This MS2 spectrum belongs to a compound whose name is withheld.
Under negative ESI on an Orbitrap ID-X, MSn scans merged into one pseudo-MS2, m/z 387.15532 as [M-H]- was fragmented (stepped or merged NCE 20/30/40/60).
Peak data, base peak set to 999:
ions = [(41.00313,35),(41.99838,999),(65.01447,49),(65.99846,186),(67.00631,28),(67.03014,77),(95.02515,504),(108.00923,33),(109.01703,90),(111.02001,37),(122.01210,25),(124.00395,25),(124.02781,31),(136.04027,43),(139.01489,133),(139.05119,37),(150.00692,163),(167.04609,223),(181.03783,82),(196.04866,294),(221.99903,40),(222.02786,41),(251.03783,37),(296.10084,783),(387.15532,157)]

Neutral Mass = 388.1634
Precursor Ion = C20H23N2O6-
Fragments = 296.10084 C13H16N2O6-, 222.02786 C9H6N2O5-, 196.04866 C8H8N2O4-, 181.03783 C8H7NO4-, 167.04609 C7H7N2O3-, 136.04027 C7H6NO2-, 41.99838 CNO-, 41.00313 C2HO-
Diagnostic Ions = 41.99838 = cyanate
Formula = C20H24N2O6
Rdbe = 10
Groups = ester, carbamate, benzene ring, pyridine
Smiles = C(C)(C)(C)OC(=O)Nn1ccc(=O)c(OCc2ccccc2)c1C(=O)OCC
